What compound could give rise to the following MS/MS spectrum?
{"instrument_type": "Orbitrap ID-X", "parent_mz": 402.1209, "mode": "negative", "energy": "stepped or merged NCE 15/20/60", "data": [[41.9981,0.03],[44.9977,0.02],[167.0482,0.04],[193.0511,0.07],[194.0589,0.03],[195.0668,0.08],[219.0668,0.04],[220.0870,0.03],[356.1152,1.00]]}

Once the [M+HCOO]- adduct is accounted for, M = 402.1209 - 44.9982 = 357.1227 Da.
Mass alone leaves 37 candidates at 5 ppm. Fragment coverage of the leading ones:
C20H15N5O2 +0.3 ppm, 100%
C12H19N7O4S +2.2 ppm, 100%
C15H18F3N5S -2.3 ppm, 100%
C15H16ClN9 +2.7 ppm, 100%
C17H16FN5O3 -2.9 ppm, 100%
Same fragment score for C20H15N5O2 and C15H16ClN9; reported formula C20H15N5O2 (error +0.3 ppm, RDBE 16).
Sub-formulas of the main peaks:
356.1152 C20H14N5O2-, loss of formic acid from the adduct (CH2O2)
167.0482 C10H5N3-, loss of C11H11N2O4
Output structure C#CCNC(=O)c1cc(-c2cccnc2)nc2c1cnn2Cc1ccco1, formula C20H15N5O2.
